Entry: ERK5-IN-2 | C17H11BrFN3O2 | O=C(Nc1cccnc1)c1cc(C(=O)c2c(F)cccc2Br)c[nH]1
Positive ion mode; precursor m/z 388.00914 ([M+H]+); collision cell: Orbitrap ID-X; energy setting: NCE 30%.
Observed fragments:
95.06008 100
121.03937 11
388.01007 3
